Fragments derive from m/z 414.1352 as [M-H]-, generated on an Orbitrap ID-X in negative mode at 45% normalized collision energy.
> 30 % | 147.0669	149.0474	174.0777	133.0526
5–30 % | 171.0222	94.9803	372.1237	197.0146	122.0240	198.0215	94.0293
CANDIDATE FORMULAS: C18H21N7O3S (-0.4 ppm), C14H25F3N5O2PS (+1.5 ppm), C22H22FNO6 (-1.5 ppm), C12H27Cl2N9OS (-2.8 ppm); 78 CHNOPSFCl formulas within 5 ppm
FORMULA: C18H21N7O3S
PRECURSOR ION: C18H20N7O3S-
SMILES: CC(=O)Nc1ccc(S(=O)(=O)N2CCN(c3cnn4c(C)nnc4c3)CC2)cc1
NAME: N-{4-[(4-{3-METHYL-[1,2,4]TRIAZOLO[4,3-B]PYRIDAZIN-7-YL}PIPERAZIN-1-YL)SULFONYL]PHENYL}ACETAMIDE
